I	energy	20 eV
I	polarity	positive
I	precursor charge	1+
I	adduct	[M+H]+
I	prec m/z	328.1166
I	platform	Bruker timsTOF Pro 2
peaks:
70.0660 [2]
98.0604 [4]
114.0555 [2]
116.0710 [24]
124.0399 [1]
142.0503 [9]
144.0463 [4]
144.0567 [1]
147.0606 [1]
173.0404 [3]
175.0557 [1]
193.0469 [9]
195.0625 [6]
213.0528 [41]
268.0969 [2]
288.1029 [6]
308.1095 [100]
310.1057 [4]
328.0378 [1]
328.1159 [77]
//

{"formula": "C16H16F3NO3", "rdbe": "8", "smiles": "O=C(O)C1CCN(C(=O)C2CC2c2ccccc2C(F)(F)F)C1"}
